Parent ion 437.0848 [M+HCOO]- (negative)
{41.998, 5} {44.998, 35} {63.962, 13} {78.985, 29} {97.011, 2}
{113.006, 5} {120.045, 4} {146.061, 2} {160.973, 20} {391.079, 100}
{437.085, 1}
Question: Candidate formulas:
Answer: C18H20N2O4S2 (+0.4 ppm), C12H13N10O4P (+1.8 ppm), C14H24F3O3PS2 (+2.4 ppm); 100 CHNOPSFCl formulas within 5 ppm
Question: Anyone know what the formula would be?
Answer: C18H20N2O4S2
Question: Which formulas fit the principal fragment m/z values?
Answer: 391.079 C18H19N2O4S2-, 160.973 C5H5O2S2-, 78.985 CH3O2S-
Question: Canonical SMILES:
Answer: CS(=O)(=O)c1csc(C(=O)N2CCC(NC(=O)c3ccccc3)CC2)c1
Question: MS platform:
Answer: Orbitrap ID-X
Question: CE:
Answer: merged NCE 15/20/60
